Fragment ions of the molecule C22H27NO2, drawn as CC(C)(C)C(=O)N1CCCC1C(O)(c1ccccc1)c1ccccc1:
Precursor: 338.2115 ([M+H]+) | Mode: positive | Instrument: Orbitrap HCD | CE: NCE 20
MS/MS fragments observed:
57.0698 100
236.1435 28
320.2011 61
